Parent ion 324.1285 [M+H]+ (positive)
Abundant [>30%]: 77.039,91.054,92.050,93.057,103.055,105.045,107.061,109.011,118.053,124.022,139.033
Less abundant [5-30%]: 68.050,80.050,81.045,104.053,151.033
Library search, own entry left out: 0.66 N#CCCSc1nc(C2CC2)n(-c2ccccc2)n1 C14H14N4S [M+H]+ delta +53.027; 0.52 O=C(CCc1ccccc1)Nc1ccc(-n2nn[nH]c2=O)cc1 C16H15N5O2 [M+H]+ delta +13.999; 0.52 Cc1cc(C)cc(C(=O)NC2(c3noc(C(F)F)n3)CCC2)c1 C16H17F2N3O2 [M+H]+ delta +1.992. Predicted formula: C17H17N5S. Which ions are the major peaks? 151.033 C7H7N2S+, 139.033 C6H7N2S+, 124.022 C6H6NS+, 107.061 C6H7N2+, 105.045 C6H5N2+, 92.050 C6H6N+, 81.045 C4H5N2+, 77.039 C6H5+. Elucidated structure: CC(Sc1nc(C2CC2)n(-c2ccccc2)n1)c1ncccn1. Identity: 2-{1-[(5-cyclopropyl-1-phenyl-1H-1,2,4-triazol-3-yl)sulfanyl]ethyl}pyrimidine. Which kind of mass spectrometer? Bruker timsTOF Pro 2. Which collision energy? 60 eV. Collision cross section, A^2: 175.6.
